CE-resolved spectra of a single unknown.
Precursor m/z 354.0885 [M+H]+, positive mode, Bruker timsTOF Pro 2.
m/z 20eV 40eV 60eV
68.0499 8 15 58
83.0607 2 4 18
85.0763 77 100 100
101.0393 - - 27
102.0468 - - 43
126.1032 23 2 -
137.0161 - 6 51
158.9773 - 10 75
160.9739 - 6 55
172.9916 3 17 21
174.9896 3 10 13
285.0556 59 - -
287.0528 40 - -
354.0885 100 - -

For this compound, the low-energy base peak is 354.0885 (C15H18Cl2N5O+) and the high-energy base peak is 85.0763 (C4H9N2+).
Which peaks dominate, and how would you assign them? 285.0556 C13H15Cl2N2O+, 172.9916 C8H7Cl2+, 158.9773 C7H5Cl2+, 137.0161 C8H6Cl+, 102.0468 C8H6+, 101.0393 C8H5+, 85.0763 C4H9N2+, 83.0607 C4H7N2+. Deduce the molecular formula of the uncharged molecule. C15H17Cl2N5O. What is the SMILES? NC1CN(C(=O)CCc2ccc(Cl)c(Cl)c2)CC1n1ccnn1. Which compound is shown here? 1-[(3R,4S)-3-amino-4-(1H-1,2,3-triazol-1-yl)pyrrolidin-1-yl]-3-(3,4-dichlorophenyl)propan-1-one.
